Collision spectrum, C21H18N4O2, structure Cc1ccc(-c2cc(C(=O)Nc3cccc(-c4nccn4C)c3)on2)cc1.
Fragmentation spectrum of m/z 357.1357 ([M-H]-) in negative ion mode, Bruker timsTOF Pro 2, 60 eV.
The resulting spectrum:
- Medium, 5-30%: 196.089, 155.059 [C10H7N2-], 196.096, 195.081, 154.054 [C10H6N2-], 196.093, 142.038
- Strong, 30-100%: 181.065, 194.072, 141.045 [C9H5N2-]
Collision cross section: 198.6
